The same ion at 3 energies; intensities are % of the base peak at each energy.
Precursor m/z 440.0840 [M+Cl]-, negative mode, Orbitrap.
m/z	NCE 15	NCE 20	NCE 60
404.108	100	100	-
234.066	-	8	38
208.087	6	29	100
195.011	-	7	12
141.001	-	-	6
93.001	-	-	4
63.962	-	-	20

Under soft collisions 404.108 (C22H18N3O3S-) leads; under hard collisions 208.087 (C13H10N3-) leads.
Question: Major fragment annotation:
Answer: 404.108 C22H18N3O3S-, 234.066 C14H8N3O-, 208.087 C13H10N3-, 63.962 O2S-
Question: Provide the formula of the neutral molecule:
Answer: C22H19N3O3S
Question: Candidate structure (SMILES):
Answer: CCS(=O)(=O)c1ccccc1C(=O)Nc1ccccc1-c1nc2ccccc2[nH]1
